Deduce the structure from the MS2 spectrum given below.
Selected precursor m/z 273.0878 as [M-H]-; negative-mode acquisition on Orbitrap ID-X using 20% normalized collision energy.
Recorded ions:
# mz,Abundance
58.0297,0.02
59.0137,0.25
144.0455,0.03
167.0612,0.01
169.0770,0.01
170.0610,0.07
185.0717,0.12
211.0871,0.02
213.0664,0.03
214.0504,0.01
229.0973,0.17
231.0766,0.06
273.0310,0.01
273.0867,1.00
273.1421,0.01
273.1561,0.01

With [M-H]- as the ion type, we get M = 273.0878 + 1.0073 = 274.0951.
Exam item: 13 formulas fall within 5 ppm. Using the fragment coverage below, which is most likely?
C14H14N2O4 -1.0 ppm, 100%
C10H18F3O3P +1.9 ppm, 82%
C6H16ClFN6O3 -2.1 ppm, 98%
C9H15ClN6O2 +2.1 ppm, 91%
C8H15N6O3P +2.7 ppm, 100%
Rather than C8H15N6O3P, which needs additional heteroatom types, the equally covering C14H14N2O4 is selected (-1.0 ppm, RDBE 9).
Annotated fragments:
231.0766 C12H11N2O3-, loss of ketene (C2H2O)
229.0973 C13H13N2O2-, loss of carbon dioxide (CO2)
185.0717 C11H9N2O-, loss of C3H4O3
170.0610 C11H8NO-, loss of C3H5NO3
59.0137 C2H3O2-, loss of C12H10N2O2; acetate or sugar cross-ring ion
Substructures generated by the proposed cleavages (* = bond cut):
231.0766 *NC(Cc1c[nH]c2ccccc(=O)c12)C(=O)O
229.0973 *C(Cc1c[nH]c2ccccc(=O)c12)NC(C)=O
185.0717 *NC(*)Cc1c[nH]c2ccccc(=O)c12
170.0610 *C(*)Cc1c[nH]c2ccccc(=O)c12
Class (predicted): Carboxylic acids and derivatives / Amino acids, peptides, and analogues
Spectrum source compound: CC(=O)NC(Cc1c[nH]c2ccccc(=O)c12)C(=O)O, C14H14N2O4.
